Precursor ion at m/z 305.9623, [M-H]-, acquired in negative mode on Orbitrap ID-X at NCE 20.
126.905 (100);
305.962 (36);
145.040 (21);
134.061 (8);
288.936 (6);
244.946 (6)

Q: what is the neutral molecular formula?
C9H10INO3
Give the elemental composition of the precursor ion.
C9H9INO3-
Precursor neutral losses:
H3N (ammonia) to 288.936
How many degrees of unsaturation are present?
5
Which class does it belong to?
Carboxylic acids and derivatives / Amino acids, peptides, and analogues
Which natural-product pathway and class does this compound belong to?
Amino acids and Peptides / Small peptides
Substructure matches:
carboxylic acid, phenol, primary amine, benzene ring
Name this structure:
3-Iodo-L-tyrosine
Compound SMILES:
NC(Cc1ccc(O)c(I)c1)C(=O)O
Which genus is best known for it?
Homo
